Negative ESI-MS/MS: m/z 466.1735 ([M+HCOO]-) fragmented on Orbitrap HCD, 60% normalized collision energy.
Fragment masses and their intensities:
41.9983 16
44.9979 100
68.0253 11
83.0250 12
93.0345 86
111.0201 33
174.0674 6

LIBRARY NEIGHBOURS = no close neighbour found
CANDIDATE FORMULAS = C16H28ClF4N3O3 (-0.6 ppm), C22H23N5O4 (+0.7 ppm), C11H25F2N7O8 (+4.8 ppm); 68 CHNOPSFCl formulas within 5 ppm
FORMULA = C22H23N5O4
FRAGMENTS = 111.0201 C4H3N2O2-; 93.0345 C6H5O-; 44.9979 CHO2-
RDBE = 14
GROUPS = amide, carbamate, benzene ring
SMILES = O=C(NCC(=O)N1CC(n2cc(COc3ccccc3)nn2)C1)OCc1ccccc1
